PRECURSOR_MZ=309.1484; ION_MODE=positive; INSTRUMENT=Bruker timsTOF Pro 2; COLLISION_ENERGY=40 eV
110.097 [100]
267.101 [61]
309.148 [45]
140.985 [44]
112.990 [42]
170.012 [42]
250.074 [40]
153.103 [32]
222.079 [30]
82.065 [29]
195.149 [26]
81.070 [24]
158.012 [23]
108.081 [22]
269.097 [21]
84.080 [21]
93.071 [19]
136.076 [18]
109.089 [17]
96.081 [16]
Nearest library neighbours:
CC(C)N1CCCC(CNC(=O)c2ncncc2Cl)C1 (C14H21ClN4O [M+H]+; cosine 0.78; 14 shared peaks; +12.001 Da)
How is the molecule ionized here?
[M+H]+
Determine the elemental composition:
C15H21ClN4O
Annotate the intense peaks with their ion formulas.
267.101 C12H16ClN4O+; 250.074 C12H13ClN3O+; 222.079 C11H13ClN3+; 170.012 C6H5ClN3O+; 153.103 C8H13N2O+; 140.985 C5H2ClN2O+; 112.990 C4H2ClN2+; 110.097 C7H12N+
Structure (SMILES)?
CC(C)N1C2CCC1CN(C(=O)c1ncncc1Cl)CC2
